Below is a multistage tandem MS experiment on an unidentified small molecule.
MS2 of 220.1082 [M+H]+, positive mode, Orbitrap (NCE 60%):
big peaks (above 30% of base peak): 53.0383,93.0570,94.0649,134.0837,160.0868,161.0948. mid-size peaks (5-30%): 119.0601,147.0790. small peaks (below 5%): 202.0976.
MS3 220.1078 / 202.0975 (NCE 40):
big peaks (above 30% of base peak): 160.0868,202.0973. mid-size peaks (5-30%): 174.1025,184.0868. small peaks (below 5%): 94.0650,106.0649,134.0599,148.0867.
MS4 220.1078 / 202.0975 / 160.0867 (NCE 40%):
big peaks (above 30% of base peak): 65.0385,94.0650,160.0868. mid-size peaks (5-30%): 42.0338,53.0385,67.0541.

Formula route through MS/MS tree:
C11H14N3O2+, minus H2O gives C11H12N3O+, minus C2H2O gives C9H10N3+
formula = C11H13N3O2
smiles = Cc1nc2ccnn2c(C)c1CCC(=O)O
